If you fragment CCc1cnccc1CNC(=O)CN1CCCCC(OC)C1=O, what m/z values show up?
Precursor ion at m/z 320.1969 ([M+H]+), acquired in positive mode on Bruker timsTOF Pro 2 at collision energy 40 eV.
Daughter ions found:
96.0815 = 41% = C6H10N+, 98.0970 = 60% = C6H12N+, 120.0814 = 7% = C8H10N+, 128.1076 = 100% = C7H14NO+, 135.0925 = 16% = C8H11N2+, 136.1000 = 17% = C8H12N2+, 156.1026 = 16% = C8H14NO2+, 177.1030 = 20% = C10H13N2O+
CCS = 178.5
